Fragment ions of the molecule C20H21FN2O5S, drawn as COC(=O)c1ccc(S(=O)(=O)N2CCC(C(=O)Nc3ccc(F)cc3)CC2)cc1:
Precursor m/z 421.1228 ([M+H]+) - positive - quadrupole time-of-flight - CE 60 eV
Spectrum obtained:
m/z 199.006 = 5 "C8H7O4S+", 163.051 = 18, 135.045 = 100 "C8H7O2+", 120.021 = 16 "C7H4O2+", 119.013 = 6 "C7H3O2+", 112.056 = 2 "C6H7FN+", 107.049 = 5 "C7H7O+", 103.018 = 50 "C7H3O+", 82.065 = 12 "C5H8N+", 79.054 = 3 "C6H7+", 77.039 = 11 "C6H5+", 75.023 = 11 "C6H3+".
Collision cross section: 198.0
